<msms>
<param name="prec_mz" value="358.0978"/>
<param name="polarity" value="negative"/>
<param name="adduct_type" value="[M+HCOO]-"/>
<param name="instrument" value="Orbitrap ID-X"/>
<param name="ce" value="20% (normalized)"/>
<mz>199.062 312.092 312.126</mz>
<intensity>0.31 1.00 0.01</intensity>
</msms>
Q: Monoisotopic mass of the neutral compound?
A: 313.0997
Q: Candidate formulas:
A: C15H15N5OS (-0.4 ppm), C16H21Cl2NO (-1.3 ppm), C12H22ClFNO3P (-4.4 ppm); 22 CHNOPSFCl formulas within 5 ppm
Q: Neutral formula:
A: C15H15N5OS
Q: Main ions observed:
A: 312.092 C15H14N5OS-, 199.062 C10H7N4O-
Q: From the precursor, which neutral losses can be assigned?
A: CH2O2 (formic acid from the adduct) to 312.092
Q: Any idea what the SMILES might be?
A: Cc1nc(-c2cccc(NC(=O)c3sc(C)nc3C)c2)n[nH]1
